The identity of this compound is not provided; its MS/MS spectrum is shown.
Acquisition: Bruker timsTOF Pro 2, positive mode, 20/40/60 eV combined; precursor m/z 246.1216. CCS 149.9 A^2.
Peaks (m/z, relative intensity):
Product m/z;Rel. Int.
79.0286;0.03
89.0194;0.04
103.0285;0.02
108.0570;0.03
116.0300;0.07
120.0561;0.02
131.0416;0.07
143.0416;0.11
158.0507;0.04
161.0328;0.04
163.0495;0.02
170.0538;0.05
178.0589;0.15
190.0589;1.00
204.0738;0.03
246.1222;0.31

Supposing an [M+H-H2O]+ ion, M works out to 246.1216 + 17.0033 = 263.1249 Da.
For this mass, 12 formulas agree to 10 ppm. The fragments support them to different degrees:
C11H16F3N3O +1.3 ppm, 96%
C9H13N9O +2.2 ppm, 78%
C7H18N7O2P -4.1 ppm, 76%
C8H17N5O5 +7.3 ppm, 75%
Unlike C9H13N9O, C11H16F3N3O can explain m/z 143.0416, namely as C6H5F2N2+.
Fragment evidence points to C11H16F3N3O; deviation +1.3 ppm, 4 rings plus double bonds.
Main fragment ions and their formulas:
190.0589 C7H7F3N3+, loss of C4H8
178.0589 C6H7F3N3+, loss of C5H8
170.0538 C7H6F2N3+, loss of C4H9F
161.0328 C6H4F3N2+, loss of C5H11N
143.0416 C6H5F2N2+, loss of C5H10FN
108.0570 C5H6N3+, loss of C6H9F3
Cleaved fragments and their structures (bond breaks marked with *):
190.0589 *CNc1nc(C)cc(C(F)(F)F)n1
178.0589 *Nc1nc(C)cc(C(F)(F)F)n1
161.0328 *c1nc(C)cc(C(F)(F)F)n1
108.0570 *Nc1nc(*)cc(C)n1
Output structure CCCC(O)CNc1nc(C)cc(C(F)(F)F)n1, formula C11H16F3N3O.
